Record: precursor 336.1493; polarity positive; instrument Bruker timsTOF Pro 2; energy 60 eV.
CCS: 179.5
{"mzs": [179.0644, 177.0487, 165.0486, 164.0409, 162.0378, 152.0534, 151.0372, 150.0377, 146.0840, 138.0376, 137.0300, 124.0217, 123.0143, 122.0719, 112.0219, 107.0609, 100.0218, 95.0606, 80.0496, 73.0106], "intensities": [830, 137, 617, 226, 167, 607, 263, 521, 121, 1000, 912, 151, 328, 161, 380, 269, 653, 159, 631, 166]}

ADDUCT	[M+H]+
CANDIDATE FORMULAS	C13H15F2N9 (+0.5 ppm), C15H21N5O2S (+1.3 ppm), C14H23ClFN3O3 (+2.5 ppm), C13H23FN3O4P (+3.0 ppm), C16H22N3O3P (+6.4 ppm); 46 CHNOPSFCl formulas within 10 ppm
FORMULA	C15H21N5O2S
FRAGMENTS	179.0644 C9H11N2S+; 138.0376 C7H8NS+; 137.0300 C7H7NS+; 100.0218 C4H6NS+; 80.0496 C5H6N+
SMILES	CCc1nc(CN2CCC(NC(C)=O)(c3nc(C)cs3)C2)no1
